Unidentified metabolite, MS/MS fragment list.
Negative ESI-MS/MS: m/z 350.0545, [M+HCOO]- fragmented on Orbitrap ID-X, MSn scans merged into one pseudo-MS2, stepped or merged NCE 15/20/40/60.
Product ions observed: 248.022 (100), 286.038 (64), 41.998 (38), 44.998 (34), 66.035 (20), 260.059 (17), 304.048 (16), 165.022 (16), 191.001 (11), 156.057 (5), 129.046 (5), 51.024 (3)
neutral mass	305.0567
precursor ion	C15H13ClN3O5-
fragments	304.048 C14H11ClN3O3-; 286.038 C14H9ClN3O2-; 260.059 C13H11ClN3O-; 248.022 C11H7ClN3O2-; 191.001 C9H4ClN2O-; 165.022 C8H6ClN2-; 66.035 C4H4N-; 41.998 CNO-
neutral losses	CH2O2 (formic acid from the adduct) to 304.048
diagnostic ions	41.998 = cyanate
formula	C14H12ClN3O3
rdbe	10
class	Organoheterocyclic compounds > Azolidines > Imidazolidines
groups	imide, alcohol, nitrile, urea, benzene ring, pyrrolidine, aryl chloride
smiles	C12C(=O)N(c3ccc(C#N)c(Cl)c3C)C(=O)N1CCC2O
